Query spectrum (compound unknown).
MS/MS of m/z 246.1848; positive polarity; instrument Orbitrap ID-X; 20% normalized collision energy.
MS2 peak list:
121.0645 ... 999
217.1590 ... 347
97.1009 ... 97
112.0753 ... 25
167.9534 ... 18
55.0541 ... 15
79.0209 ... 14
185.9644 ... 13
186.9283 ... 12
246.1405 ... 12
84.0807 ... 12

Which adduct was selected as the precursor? [M+H-H2O]+
What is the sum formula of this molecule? C16H25NO2
So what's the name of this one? Emixustat
Connectivity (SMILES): NCCC(O)c1cccc(OCC2CCCCC2)c1
